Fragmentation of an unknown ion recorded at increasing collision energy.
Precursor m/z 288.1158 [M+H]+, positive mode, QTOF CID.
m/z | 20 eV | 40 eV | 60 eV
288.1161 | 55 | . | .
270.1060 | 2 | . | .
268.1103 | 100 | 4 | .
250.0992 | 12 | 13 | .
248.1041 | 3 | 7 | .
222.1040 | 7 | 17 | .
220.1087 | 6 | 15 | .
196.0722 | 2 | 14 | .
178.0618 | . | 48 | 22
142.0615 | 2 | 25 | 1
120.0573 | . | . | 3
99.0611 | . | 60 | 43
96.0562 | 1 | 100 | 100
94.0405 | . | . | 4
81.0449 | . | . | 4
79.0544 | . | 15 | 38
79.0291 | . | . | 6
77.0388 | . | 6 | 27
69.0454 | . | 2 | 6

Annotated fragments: 268.1103 C12H15FN3O3+; 250.0992 C12H13FN3O2+; 222.1040 C11H13FN3O+; 196.0722 C8H10N3O3+; 142.0615 C5H8N3O2+; 99.0611 C6H8F+; 79.0544 C6H7+; 77.0388 C6H5+
Assigned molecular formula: C12H15F2N3O3
Give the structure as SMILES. O=C(O)Cn1ccc(NC(=O)C2CCC(F)(F)CC2)n1
